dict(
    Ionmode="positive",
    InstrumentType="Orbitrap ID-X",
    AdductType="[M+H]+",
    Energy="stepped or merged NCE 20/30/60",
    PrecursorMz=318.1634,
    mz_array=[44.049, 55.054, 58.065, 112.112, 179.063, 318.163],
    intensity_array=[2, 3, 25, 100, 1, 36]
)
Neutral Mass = 317.1562
Precursor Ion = C17H24N3OS+
Fragments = 112.112 C7H14N+, 58.065 C3H8N+
Formula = C17H23N3OS
Smiles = Cc1cc(C)c2nc(NC(=O)CN3CCCCCC3)sc2c1
